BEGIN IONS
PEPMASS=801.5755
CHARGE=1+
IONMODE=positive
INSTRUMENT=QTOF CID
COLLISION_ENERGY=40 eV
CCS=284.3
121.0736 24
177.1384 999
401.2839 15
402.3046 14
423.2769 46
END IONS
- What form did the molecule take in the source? [2M+H]+
- neutral_monoisotopic_mass: 400.2838
- What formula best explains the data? C23H36N4O2
- Assigned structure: CC(C)(C)n1ncc2c1CCCC2NC(=O)C1CCCN1C(=O)C1CCCCC1
